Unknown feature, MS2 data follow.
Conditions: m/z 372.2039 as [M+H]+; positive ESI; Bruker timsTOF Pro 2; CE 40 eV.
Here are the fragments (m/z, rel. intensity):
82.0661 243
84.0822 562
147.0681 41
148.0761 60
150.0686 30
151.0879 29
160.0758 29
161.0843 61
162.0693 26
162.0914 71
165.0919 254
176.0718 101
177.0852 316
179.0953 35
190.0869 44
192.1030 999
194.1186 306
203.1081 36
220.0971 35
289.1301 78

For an [M+H]+ ion, the uncharged species has mass 372.2039 - 1.0073 = 371.1966 Da.
Against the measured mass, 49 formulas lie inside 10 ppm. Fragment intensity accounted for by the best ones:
C16H26FN5O4 -0.7 ppm, 98%
C17H30N3O4P -2.1 ppm, 100%
C19H25N5O3 +2.4 ppm, 100%
C13H26N9O2P +5.2 ppm, 100%
C16H29N5O3S -6.7 ppm, 98%
Rather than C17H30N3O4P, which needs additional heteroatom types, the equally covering C19H25N5O3 is selected (+2.4 ppm, RDBE 10).
With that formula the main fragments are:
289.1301 C14H17N4O3+, loss of C5H9N
194.1186 C11H16NO2+, loss of C8H10N4O
192.1030 C11H14NO2+, loss of C8H12N4O
176.0718 C10H10NO2+, loss of C9H16N4O
165.0919 C10H13O2+, loss of C9H13N5O
84.0822 C5H10N+, loss of C14H16N4O3; tetrahydropyridinium (piperidine type)
82.0661 C5H8N+, loss of C14H18N4O3
Possible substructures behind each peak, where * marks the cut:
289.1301 *n1cc(C(=O)N2CCc3cc(OC)c(OC)cc3C2)nn1
194.1186 *N1CCc2cc(OC)c(OC)cc2C1
192.1030 *N1CCc2cc(OC)c(OC)cc2C1
84.0822 *C1CCNCC1
Our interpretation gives 6,7-dimethoxy-2-[1-(piperidin-4-yl)-1H-1,2,3-triazole-4-carbonyl]-1,2,3,4-tetrahydroisoquinoline (C19H25N5O3): COc1cc2c(cc1OC)CN(C(=O)c1cn(C3CCNCC3)nn1)CC2
